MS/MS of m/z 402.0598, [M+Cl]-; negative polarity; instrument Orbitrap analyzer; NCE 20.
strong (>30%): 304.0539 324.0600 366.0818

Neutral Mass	367.0903
Formula	C18H14FN5OS
Fragments	366.0818 C18H13FN5OS-; 324.0600 C17H11FN3OS-; 304.0539 C17H10N3OS-
Class	Benzene and substituted derivatives / Anilides
Smiles	CC1(c2cc(NC(=O)c3ccc(C#N)cn3)ccc2F)C=CSC(N)=N1
Name	Atabecestat
